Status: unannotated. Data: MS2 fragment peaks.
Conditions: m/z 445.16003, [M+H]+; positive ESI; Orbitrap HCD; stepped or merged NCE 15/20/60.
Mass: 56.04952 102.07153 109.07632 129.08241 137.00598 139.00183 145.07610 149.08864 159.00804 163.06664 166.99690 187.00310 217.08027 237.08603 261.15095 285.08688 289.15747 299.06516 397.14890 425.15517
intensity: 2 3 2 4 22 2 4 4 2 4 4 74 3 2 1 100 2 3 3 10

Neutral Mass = 444.1544
Precursor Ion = C21H23F2N6OS+
Fragments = 285.08688 C13H15F2N2OS+; 187.00310 C8H5F2OS+; 137.00598 C7H5OS+
Formula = C21H22F2N6OS
Groups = amide; tertiary amine; thioether; benzene ring; piperazine
Smiles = Cc1ccc(-n2nnnc2CN2CCN(C(=O)c3ccccc3SC(F)F)CC2)cc1
